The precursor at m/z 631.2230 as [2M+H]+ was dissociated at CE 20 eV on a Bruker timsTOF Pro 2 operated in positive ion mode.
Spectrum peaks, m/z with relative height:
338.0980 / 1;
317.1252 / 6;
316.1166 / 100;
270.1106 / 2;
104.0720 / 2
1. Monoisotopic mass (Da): 315.1082
2. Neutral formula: C15H16F3NO3
3. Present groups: carboxylic acid; amide; benzene ring; trifluoromethyl
4. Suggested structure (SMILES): CC(C(=O)O)N(C)C(=O)C1CC1c1ccccc1C(F)(F)F
5. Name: 2-(N-methyl-1-{2-[2-(trifluoromethyl)phenyl]cyclopropyl}formamido)propanoic acid
